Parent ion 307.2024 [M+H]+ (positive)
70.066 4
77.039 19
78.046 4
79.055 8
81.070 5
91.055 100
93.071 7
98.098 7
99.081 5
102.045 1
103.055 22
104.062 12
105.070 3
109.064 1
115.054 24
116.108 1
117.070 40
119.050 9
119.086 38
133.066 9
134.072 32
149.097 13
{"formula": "C17H26N2O3", "rdbe": "6", "smiles": "COc1ccc(C)cc1C(C)NC(=O)N1CCCC1(C)CO", "instrument": "Bruker timsTOF Pro 2", "collision_energy": "60 eV", "ccs": "177.3"}
